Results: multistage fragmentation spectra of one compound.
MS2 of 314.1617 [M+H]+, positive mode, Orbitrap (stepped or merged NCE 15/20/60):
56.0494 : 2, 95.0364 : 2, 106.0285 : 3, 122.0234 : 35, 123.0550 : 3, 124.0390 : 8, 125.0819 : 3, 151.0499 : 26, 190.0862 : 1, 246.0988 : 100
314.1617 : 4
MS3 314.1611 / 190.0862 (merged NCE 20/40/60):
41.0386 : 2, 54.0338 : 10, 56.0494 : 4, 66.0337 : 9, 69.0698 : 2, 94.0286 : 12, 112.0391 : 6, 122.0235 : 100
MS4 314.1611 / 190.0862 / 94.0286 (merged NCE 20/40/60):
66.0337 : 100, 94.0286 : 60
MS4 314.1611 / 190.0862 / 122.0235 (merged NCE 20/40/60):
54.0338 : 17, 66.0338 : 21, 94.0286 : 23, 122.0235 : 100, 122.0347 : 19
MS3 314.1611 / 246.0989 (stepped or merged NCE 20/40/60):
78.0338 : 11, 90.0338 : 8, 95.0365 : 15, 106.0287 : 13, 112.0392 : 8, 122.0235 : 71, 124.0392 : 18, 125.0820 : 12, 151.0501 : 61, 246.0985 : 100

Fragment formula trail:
C16H20N5O2+, minus C5H8N4 gives C11H12NO2+, minus C6H8O gives C5H4NO+
C16H20N5O2+, minus C5H8N4 gives C11H12NO2+, minus C5H8 gives C6H4NO2+
C16H20N5O2+, minus C5H8 gives C11H12N5O2+
1. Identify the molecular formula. C16H19N5O2
2. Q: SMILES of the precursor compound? O=C(c1ccc(OC2CCCC2)nc1)N1CC(n2nccn2)C1
